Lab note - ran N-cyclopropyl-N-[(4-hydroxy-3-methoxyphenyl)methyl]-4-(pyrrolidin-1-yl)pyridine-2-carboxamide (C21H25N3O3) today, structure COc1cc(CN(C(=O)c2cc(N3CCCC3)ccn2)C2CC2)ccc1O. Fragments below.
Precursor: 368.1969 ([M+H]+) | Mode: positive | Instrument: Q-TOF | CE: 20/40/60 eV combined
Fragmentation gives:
```text
94.042 : 8
120.081 : 3 C8H10N+
122.037 : 14
137.060 : 66 C8H9O2+
147.092 : 68 C9H11N2+
165.103 : 4
214.134 : 4 C13H16N3+
232.145 : 100 C13H18N3O+
```
